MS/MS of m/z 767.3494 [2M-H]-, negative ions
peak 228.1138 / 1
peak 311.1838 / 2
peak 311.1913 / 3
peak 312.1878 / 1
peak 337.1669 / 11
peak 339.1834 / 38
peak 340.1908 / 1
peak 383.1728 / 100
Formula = C20H24N4O4
Precursor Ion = C40H47N8O8-
Fragments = 383.1728 C20H23N4O4-; 339.1834 C19H23N4O2-; 337.1669 C19H21N4O2-
Rdbe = 11
Groups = carboxylic acid; amide; benzene ring; piperidine; pyrazole
Smiles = Cc1nn(C)c(C)c1C(=O)Nc1cccc(C(=O)N2CCCCC2C(=O)O)c1
Name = 1-[3-(1,3,5-trimethyl-1H-pyrazole-4-amido)benzoyl]piperidine-2-carboxylic acid
Instrument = Bruker timsTOF Pro 2
Collision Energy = 20/40/60 eV combined
Ccs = 266.2
